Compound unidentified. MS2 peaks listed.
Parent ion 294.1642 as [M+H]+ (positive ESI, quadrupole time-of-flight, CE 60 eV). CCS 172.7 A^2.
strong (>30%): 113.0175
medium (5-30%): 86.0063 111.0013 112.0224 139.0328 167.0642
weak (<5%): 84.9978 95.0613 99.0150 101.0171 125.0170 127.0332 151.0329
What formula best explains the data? C15H23N3OS. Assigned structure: CC1(C)CC(C(=O)NC2CCN(c3nccs3)CC2)C1.
